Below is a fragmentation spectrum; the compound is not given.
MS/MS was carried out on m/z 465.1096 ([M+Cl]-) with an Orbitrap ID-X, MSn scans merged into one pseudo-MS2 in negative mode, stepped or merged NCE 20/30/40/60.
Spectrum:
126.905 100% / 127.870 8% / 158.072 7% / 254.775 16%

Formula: C17H21F3N6O2S
Smiles: CCn1cc(S(=O)(=O)N2CC3CN(c4nccc(C(F)(F)F)n4)CC3C2)nc1C
